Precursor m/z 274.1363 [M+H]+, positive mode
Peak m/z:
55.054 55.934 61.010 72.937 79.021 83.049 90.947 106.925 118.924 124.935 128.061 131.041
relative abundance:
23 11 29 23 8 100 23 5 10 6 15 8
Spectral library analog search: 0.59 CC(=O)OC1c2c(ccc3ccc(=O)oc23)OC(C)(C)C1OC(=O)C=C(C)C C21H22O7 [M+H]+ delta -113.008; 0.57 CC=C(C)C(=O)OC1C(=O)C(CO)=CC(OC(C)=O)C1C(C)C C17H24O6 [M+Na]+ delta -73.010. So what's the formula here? C12H17F2N3O2. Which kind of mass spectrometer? Orbitrap ID-X. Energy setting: NCE 60%.
